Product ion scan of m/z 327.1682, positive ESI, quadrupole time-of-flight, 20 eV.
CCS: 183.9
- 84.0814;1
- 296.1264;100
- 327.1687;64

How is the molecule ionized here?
[M+H]+
exact_mass_neutral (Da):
326.1606
Possible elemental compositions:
C12H27N2O6P (+0.8 ppm), C17H21F3N2O (+1.0 ppm), C11H26N4O5S (-4.5 ppm), C12H28ClN4O2P (-8.9 ppm); 39 CHNOPSFCl formulas within 10 ppm
Deduce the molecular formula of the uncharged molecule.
C17H21F3N2O
Determine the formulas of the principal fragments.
296.1264 C16H17F3NO+
Please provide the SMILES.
CNCC1CCCN1C(=O)C1CC1c1ccc(C(F)(F)F)cc1
